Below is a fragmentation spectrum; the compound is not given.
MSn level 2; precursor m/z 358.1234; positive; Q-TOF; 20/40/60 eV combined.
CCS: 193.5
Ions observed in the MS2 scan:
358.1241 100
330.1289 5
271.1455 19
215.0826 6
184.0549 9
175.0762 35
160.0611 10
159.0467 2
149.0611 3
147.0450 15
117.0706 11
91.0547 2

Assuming [M+H]+, what neutral mass results? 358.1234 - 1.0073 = 357.1161 Da.
We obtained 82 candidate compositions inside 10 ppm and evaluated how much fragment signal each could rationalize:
C15H20FN3O4S +0.8 ppm, 77%
C14H18F2N5O2P -1.4 ppm, 78%
C10H21ClFN7O2S +3.1 ppm, 69%
C9H21FN7O3PS +3.6 ppm, 91%
C18H19N3O3S +4.0 ppm, 89%
Equal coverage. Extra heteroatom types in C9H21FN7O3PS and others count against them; C18H19N3O3S stands (+4.0 ppm, RDBE 11).
Assigned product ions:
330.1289 C17H20N3O2S+, loss of carbon monoxide (CO)
184.0549 C7H10N3OS+, loss of C11H10O2
175.0762 C11H11O2+, loss of C7H9N3OS
147.0450 C9H7O2+, loss of C9H13N3OS
117.0706 C9H9+, loss of C9H11N3O3S
These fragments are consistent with 6-ethyl-N-[5-(2-methylpropyl)-1,3,4-thiadiazol-2-yl]-4-oxo-4H-chromene-2-carboxamide, C18H19N3O3S (CCc1ccc2oc(C(=O)Nc3nnc(CC(C)C)s3)cc(=O)c2c1).
